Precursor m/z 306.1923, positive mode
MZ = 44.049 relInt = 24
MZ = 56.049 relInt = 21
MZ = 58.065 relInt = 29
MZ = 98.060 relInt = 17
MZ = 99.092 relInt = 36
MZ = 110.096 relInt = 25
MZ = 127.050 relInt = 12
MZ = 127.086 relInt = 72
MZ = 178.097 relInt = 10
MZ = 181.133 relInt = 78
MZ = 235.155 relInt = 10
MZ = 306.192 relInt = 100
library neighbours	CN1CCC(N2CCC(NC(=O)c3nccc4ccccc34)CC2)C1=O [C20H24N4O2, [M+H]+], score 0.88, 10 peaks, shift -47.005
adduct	[M+H]+
formula	C15H23N5O2
fragments	181.133 C10H17N2O+; 127.086 C6H11N2O+; 110.096 C7H12N+; 99.092 C5H11N2+; 58.065 C3H8N+
smiles	CN1CCC(N2CCC(NC(=O)c3cn(C)cn3)CC2)C1=O
instrument	Orbitrap ID-X, MSn scans merged into one pseudo-MS2
collision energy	merged NCE 20/30/40/60
